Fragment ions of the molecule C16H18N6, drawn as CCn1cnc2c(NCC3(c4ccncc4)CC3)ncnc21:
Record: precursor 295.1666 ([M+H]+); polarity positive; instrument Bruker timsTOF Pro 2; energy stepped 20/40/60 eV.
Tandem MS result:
93.0580,3.3 (C6H7N+)|94.0401,3.2|103.0549,2.5 (C8H7+)|104.0503,11.2 (C7H6N+)|117.0581,22.6 (C8H7N+)|119.0357,21.3 (C5H3N4+)|120.0811,14.9 (C8H10N+)|121.0514,7.0 (C5H5N4+)|130.0656,17.4 (C9H8N+)|132.0812,33.6 (C9H10N+)|136.0625,19.4 (C5H6N5+)|148.0623,39.7 (C6H6N5+)|164.0936,38.1 (C7H10N5+)|176.0935,41.5 (C8H10N5+)|202.1094,5.7 (C10H12N5+)|295.1670,100.0 (C16H19N6+)
CCS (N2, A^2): 175.2
